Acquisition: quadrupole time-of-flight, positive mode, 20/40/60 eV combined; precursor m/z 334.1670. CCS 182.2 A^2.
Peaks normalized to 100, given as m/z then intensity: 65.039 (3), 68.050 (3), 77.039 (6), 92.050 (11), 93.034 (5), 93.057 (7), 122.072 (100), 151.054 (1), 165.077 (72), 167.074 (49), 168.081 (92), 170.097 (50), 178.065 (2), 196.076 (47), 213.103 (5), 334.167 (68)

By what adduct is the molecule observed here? [M+H]+
Top-ranked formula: C19H19N5O
Elucidated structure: O=C(NC1CCCn2ncnc21)N(c1ccccc1)c1ccccc1
